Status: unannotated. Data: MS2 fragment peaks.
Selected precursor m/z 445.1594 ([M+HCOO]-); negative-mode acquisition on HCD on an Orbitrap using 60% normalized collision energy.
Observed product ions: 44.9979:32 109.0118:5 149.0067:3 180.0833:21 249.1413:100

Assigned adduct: [M+HCOO]-. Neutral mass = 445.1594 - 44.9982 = 400.1612 Da.
69 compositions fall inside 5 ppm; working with C22H25FN2O2S (-2.2 ppm; RDBE 11).
Formulas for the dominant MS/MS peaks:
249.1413 C14H18FN2O-, loss of C9H8O3S
180.0833 C10H11FNO-, loss of C13H15NO3S
149.0067 C8H5OS-, loss of C15H21FN2O3
109.0118 C6H5S-, loss of C17H21FN2O4
Fragment-to-structure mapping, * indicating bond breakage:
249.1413 *N1CCCC(C)(C(=O)NCc2cccc(F)c2)C1
180.0833 *C(*)(C)C(=O)NCc1cccc(F)c1
149.0067 *C(=O)CSc1ccccc1
109.0118 *Sc1ccccc1
These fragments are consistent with N-[(3-FLUOROPHENYL)METHYL]-3-METHYL-1-[2-(PHENYLSULFANYL)ACETYL]PIPERIDINE-3-CARBOXAMIDE, C22H25FN2O2S (CC1(C(=O)NCc2cccc(F)c2)CCCN(C(=O)CSc2ccccc2)C1).
